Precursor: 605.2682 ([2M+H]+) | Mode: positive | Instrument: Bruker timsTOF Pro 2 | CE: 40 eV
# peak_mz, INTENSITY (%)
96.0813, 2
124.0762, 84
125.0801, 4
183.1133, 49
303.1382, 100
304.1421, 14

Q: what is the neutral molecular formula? C13H22N2O4S. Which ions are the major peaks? 183.1133 C9H15N2O2+, 124.0762 C7H10NO+. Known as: N-(1-cyclopropyl-5-oxopyrrolidin-3-yl)-2-(2-methylpropane-2-sulfonyl)acetamide. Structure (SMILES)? CC(C)(C)S(=O)(=O)CC(=O)NC1CC(=O)N(C2CC2)C1.
